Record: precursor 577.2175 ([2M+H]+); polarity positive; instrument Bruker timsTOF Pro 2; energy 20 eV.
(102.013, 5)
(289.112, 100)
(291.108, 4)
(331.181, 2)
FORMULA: C14H16N4OS
PRECURSOR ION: C28H33N8O2S2+
SMILES: C(=O)(NCC1CCCc2ccccc21)Nc1nncs1
